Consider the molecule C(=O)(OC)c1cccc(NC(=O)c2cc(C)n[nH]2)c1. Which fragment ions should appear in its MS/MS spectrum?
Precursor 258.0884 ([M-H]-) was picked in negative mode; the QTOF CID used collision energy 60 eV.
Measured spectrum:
91.043; 100 = C6H5N-
81.046; 30 = C4H5N2-
115.043; 16
65.015; 3 = C3HN2-
Ion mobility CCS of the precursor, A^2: 163.5
